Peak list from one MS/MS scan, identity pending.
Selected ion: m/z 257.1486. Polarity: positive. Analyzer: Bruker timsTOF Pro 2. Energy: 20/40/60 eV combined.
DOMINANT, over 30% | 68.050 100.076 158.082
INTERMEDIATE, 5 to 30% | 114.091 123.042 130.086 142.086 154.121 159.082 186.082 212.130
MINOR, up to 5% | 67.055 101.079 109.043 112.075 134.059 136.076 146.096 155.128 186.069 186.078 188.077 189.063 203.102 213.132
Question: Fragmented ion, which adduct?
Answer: [M+H]+
Question: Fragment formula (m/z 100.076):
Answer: C5H10NO+
Question: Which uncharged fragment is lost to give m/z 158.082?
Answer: C5H9NO
Question: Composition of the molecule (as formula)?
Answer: C12H20N2O4
Question: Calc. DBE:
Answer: 4
Question: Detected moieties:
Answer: amide, methoxy, pyrrolidine
Question: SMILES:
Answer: C1C(OC)CC(C(N)=O)N1C(=O)COCC1CC1
